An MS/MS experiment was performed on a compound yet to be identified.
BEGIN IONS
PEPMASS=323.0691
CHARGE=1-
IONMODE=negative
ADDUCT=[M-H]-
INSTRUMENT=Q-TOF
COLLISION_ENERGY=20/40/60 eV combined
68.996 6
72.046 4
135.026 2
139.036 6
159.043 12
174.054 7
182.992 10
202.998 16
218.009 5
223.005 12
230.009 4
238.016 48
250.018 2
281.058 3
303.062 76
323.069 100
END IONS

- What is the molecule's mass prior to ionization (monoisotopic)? 324.0755
- Any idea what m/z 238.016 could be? C8H7F3NO2S-
- Determine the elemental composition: C12H15F3N2O3S
- Identity: N-methyl-3-[4-(2,2,2-trifluoroethyl)benzenesulfonamido]propanamide
- Structure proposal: CNC(=O)CCNS(=O)(=O)c1ccc(CC(F)(F)F)cc1
